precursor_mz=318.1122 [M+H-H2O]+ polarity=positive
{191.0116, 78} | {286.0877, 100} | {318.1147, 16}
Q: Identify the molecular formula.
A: C15H17F4NO3
Q: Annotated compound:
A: 1-[2-fluoro-5-(trifluoromethyl)benzoyl]-4-(methoxymethyl)piperidin-4-ol
Q: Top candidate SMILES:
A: COCC1(O)CCN(C(=O)c2cc(C(F)(F)F)ccc2F)CC1
Q: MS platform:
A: Bruker timsTOF Pro 2
Q: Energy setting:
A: 20 eV
Q: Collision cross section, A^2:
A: 162.9
